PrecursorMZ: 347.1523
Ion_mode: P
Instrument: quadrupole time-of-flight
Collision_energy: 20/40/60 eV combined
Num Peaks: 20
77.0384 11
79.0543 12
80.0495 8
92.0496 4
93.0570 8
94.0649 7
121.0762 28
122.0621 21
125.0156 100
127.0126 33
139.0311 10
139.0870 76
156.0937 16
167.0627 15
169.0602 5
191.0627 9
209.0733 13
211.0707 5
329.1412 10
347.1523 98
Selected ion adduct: [M+H]+. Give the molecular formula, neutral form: C19H23ClN2O2. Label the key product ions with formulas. 156.0937 C12H12+; 139.0870 C7H11N2O+; 125.0156 C7H6Cl+; 122.0621 C7H8NO+; 121.0762 C7H9N2+. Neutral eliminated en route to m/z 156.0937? C7H12ClN2O2. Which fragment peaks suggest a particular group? 125.0156 = chlorobenzyl, 77.0384 = phenyl. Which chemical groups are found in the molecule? amide, alcohol, benzene ring, pyridine, aryl chloride. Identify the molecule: 4-(4-chlorophenyl)-N-{[6-(hydroxymethyl)pyridin-2-yl]methyl}-3,3-dimethylbutanamide. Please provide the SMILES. c1ccc(CNC(=O)CC(C)(C)Cc2ccc(Cl)cc2)nc1CO.
